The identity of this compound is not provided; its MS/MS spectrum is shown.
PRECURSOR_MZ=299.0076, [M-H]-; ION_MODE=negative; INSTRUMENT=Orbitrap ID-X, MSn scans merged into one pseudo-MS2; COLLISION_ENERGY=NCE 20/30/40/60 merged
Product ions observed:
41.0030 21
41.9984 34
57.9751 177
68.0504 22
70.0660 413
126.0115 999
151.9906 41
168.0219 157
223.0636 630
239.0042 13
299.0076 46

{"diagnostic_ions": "41.9984 = cyanate", "formula": "C12H13ClN2OS2", "groups": "amide, thioether, benzene ring, aryl chloride", "name": "N-(4-chlorophenyl)-3-(4,5-dihydro-1,3-thiazol-2-ylsulfanyl)propanamide", "smiles": "O=C(CCSC1=NCCS1)Nc1ccc(Cl)cc1"}
